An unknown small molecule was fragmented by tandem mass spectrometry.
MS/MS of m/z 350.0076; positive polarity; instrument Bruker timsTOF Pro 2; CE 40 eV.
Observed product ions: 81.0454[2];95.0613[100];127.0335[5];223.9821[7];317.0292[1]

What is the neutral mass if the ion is [M+H]+? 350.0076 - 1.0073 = 349.0003 Da.
The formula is C13H12BrN5S (+1.8 ppm, RDBE 10).
Assigned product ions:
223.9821 C8H7BrN3+, loss of C5H6N2S
127.0335 C5H7N2S+, loss of C8H6BrN3
95.0613 C5H7N2+, loss of C8H6BrN3S
Structural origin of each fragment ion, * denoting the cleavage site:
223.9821 *c1nnc(-c2ccccc2Br)[nH]1
127.0335 *SCc1nccn1C
95.0613 *Cc1nccn1C
Candidate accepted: n1ccn(C)c1CSc1nnc(-c2ccccc2Br)[nH]1, C13H12BrN5S.
